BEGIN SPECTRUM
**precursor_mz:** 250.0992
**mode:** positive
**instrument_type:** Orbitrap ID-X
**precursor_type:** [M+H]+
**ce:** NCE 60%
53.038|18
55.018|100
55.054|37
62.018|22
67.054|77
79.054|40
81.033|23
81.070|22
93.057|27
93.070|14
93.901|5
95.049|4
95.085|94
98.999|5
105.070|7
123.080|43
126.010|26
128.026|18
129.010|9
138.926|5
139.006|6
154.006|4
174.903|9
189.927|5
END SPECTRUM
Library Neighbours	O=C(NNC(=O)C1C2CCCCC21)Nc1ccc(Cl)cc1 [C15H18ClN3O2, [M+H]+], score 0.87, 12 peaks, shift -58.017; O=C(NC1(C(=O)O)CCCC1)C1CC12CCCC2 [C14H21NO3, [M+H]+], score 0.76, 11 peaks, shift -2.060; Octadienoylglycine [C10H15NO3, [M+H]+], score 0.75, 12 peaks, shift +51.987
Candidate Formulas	C13H16NO2P (+0.2 ppm), C14H16ClNO (-0.5 ppm), C12H12FN3O2 (+2.3 ppm), C9H13F2N3O3 (-2.3 ppm), C10H17FNO3P (-4.4 ppm); 7 CHNOPSFCl formulas within 5 ppm
Formula	C14H16ClNO
